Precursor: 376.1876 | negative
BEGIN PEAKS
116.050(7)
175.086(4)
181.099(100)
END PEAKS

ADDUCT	[M+HCOO]-
FORMULA	C18H25N3O3
SMILES	C(=O)(CNC(=O)NC1CCCCC1)N1CC(CO)c2ccccc21
INSTRUMENT	Bruker timsTOF Pro 2
COLLISION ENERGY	60 eV
CCS	191.8
